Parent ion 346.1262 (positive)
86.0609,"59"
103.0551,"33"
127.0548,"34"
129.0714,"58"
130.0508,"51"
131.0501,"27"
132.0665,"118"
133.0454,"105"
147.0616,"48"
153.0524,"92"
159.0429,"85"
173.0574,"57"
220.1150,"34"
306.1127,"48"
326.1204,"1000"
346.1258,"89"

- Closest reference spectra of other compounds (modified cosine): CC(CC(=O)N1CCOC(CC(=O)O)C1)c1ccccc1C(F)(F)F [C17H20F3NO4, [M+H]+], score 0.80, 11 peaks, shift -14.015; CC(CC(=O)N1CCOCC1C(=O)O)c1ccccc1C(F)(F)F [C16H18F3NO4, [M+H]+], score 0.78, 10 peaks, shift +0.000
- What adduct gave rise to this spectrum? [M+H]+
- Molecular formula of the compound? C16H18F3NO4
- Parent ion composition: C16H19F3NO4+
- Main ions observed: 326.1204 C16H18F2NO4+, 132.0665 C5H10NO3+, 86.0609 C4H8NO+
- Annotated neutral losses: FH (hydrogen fluoride) to 326.1204
- What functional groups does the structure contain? carboxylic acid, amide, benzene ring, morpholine, trifluoromethyl
- Structure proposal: CC(CC(=O)N1CCOC(C(=O)O)C1)c1ccccc1C(F)(F)F
- What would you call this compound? 4-{3-[2-(trifluoromethyl)phenyl]butanoyl}morpholine-2-carboxylic acid
- Instrument: Bruker timsTOF Pro 2
- Energy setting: stepped 20/40/60 eV
- CCS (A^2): 168.7
